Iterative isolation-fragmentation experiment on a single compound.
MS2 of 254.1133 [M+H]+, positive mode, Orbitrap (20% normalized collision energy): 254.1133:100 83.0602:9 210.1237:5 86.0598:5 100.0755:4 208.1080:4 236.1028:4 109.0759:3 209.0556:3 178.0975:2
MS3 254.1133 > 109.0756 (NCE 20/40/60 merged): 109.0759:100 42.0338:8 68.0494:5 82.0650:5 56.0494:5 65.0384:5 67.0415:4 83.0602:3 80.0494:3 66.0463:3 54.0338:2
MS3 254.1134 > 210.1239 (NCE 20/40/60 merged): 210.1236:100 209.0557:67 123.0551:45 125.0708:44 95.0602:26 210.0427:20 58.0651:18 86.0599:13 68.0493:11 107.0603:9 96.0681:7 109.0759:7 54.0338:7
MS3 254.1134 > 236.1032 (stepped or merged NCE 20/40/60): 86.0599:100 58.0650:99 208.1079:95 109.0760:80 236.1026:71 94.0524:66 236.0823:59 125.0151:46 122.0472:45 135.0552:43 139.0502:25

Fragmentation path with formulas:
C11H16N3O4+ -(C5H7NO4)-> C6H9N2+
C11H16N3O4+ -(CO2)-> C10H16N3O2+
C11H16N3O4+ -(H2O)-> C11H14N3O3+
1. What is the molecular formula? C11H15N3O4
2. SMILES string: CCN1C(=O)COC(C(=O)O)C1c1ccnn1C
